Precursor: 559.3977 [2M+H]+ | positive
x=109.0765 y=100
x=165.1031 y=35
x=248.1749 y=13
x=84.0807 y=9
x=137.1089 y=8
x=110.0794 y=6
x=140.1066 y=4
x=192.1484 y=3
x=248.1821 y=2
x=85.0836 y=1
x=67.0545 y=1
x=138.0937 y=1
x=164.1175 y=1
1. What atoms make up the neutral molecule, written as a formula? C15H25N3O2
2. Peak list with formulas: 248.1749 C14H22N3O+; 165.1031 C9H13N2O+; 137.1089 C8H13N2+; 109.0765 C6H9N2+; 84.0807 C5H10N+
3. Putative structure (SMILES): COC1(CNC(=O)C(C)Cc2c(C)n[nH]c2C)CCC1
4. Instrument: Bruker timsTOF Pro 2
5. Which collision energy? 60 eV
6. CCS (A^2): 236.8
